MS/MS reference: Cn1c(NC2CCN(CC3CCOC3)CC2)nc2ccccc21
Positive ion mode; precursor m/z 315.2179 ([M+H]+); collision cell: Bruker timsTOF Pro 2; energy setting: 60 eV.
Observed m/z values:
mz | int
160.087 | 5
148.087 | 12
138.127 | 2
133.065 | 11
131.060 | 2
98.097 | 100
96.082 | 8
83.074 | 5
83.050 | 7
82.065 | 3
70.066 | 29
CCS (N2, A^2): 174.4
